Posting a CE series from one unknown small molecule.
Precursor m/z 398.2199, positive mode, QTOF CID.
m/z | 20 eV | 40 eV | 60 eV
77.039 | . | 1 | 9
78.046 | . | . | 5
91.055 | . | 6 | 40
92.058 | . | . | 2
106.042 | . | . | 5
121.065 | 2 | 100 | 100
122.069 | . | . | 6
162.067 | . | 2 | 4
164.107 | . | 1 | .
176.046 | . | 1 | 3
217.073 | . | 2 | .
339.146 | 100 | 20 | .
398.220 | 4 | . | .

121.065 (C8H9O+) becomes the base peak at high energy, while 339.146 (C18H19N4O3+) holds that role at low energy.
{"adduct": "[M+H]+", "fragments": "339.146 C18H19N4O3+, 121.065 C8H9O+, 91.055 C7H7+", "formula": "C21H27N5O3", "smiles": "c12ncc(C(=O)N(CCN(C)C)Cc3cccc(OC)c3)c(OC)c1cnn2C"}
